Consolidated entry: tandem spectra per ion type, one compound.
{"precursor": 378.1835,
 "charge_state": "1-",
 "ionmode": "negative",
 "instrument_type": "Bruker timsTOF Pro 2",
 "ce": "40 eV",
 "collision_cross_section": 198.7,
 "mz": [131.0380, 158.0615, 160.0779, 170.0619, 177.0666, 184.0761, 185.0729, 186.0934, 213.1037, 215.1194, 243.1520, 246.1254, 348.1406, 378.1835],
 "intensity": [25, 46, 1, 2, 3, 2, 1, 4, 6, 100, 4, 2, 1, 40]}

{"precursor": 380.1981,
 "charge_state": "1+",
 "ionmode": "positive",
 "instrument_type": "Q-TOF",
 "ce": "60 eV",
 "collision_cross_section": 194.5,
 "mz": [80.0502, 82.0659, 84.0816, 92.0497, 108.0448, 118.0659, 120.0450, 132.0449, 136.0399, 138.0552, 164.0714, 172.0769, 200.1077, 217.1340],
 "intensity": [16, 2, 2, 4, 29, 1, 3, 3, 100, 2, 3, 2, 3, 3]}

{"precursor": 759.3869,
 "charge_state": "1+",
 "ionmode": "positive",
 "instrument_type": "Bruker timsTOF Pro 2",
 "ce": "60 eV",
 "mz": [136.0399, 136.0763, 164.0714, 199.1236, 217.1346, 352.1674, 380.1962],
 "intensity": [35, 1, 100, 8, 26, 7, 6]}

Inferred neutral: 379.1908 from 378.1835 as [M-H]-, 379.1908 from 380.1981 as [M+H]+, 379.1898 from 759.3869 as [2M+H]+
Q: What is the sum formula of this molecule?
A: C22H25N3O3
Q: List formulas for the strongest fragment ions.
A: from the [M-H]- precursor, 243.1520 C15H19N2O-; 215.1194 C13H15N2O-; 213.1037 C13H13N2O-; 158.0615 C10H8NO-; 131.0380 C8H5NO-
Q: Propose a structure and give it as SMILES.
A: CCOc1nc(C)ccc1C(=O)N1CCC(C2C(=O)Nc3ccccc32)CC1
Q: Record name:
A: 3-[1-(2-ethoxy-6-methylpyridine-3-carbonyl)piperidin-4-yl]-2,3-dihydro-1H-indol-2-one
